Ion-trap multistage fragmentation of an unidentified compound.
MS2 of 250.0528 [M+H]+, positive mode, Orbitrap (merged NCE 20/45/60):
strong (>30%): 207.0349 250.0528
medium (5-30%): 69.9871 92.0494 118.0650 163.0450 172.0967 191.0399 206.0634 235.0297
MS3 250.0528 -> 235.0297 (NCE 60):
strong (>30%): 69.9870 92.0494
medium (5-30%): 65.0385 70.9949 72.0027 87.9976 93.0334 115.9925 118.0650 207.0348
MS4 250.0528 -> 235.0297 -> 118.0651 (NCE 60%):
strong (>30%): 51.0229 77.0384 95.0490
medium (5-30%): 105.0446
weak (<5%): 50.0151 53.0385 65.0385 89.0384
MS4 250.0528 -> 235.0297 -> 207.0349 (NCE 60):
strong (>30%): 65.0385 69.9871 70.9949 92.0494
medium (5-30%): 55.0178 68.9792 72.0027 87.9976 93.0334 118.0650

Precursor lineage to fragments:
C12H12NO3S+ -(CH3)-> C11H9NO3S+ -(CO)-> C10H9NO2S+
What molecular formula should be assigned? C12H11NO3S
What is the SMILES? COc1ccc(-c2nc(C)c(C(=O)O)s2)cc1
